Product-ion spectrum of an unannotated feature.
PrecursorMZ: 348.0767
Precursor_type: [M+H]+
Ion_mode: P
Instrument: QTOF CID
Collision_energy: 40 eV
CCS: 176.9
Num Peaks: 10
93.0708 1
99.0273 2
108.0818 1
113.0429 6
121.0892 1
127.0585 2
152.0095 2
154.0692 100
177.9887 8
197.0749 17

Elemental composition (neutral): C12H15F2N5OS2. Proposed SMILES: CC(C)(C)c1csc(CNC(=O)Nc2nnc(C(F)F)s2)n1.
